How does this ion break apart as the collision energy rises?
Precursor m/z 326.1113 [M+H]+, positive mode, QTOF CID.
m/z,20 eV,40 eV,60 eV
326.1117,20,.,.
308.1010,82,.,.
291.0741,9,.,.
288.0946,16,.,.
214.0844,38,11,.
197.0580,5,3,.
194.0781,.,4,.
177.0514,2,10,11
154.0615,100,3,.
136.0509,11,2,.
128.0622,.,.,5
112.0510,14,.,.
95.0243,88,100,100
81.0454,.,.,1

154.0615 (C6H8N3O2+) is most intense at low collision energy but is overtaken by 95.0243 (C4H3N2O+) at high collision energy.
Fragments: 308.1010 C15H13F3N3O+; 288.0946 C15H12F2N3O+; 214.0844 C11H11F3N+; 177.0514 C11H7F2+; 154.0615 C6H8N3O2+; 136.0509 C6H6N3O+; 112.0510 C4H6N3O+; 95.0243 C4H3N2O+
Formula: C15H14F3N3O2
Smiles: O=C(c1cc[nH]n1)N1CC(O)CC1c1ccc(C(F)(F)F)cc1
